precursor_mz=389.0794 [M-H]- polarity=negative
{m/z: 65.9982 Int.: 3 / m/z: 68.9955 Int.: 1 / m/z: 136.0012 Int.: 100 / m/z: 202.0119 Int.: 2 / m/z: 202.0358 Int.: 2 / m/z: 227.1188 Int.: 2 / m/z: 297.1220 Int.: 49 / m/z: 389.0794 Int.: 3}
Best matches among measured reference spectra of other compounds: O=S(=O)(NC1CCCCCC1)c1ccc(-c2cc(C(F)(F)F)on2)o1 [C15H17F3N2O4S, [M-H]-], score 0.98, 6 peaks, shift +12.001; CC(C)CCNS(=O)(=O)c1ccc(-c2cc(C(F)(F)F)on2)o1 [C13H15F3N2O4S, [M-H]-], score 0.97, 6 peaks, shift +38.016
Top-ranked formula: C16H17F3N2O4S
What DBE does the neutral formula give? 8
Structure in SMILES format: O=S(=O)(NCCC1=CCCCC1)c1ccc(-c2cc(C(F)(F)F)on2)o1
What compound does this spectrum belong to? N-[2-(CYCLOHEX-1-EN-1-YL)ETHYL]-5-[5-(TRIFLUOROMETHYL)-1,2-OXAZOL-3-YL]FURAN-2-SULFONAMIDE
Instrument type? Orbitrap ID-X
CE: NCE 30%
